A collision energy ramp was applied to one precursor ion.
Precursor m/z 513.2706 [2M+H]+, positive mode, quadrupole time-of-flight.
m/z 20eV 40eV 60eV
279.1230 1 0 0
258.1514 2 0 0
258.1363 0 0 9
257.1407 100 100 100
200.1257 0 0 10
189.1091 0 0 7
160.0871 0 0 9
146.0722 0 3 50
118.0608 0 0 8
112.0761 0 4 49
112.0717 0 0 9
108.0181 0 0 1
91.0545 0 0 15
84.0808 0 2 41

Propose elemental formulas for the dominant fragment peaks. 257.1407 C14H17N4O+, 146.0722 C8H8N3+, 112.0761 C6H10NO+, 84.0808 C5H10N+
Candidate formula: C14H16N4O
Enter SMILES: CN1CCCC(n2cc(-c3ccccc3)nn2)C1=O
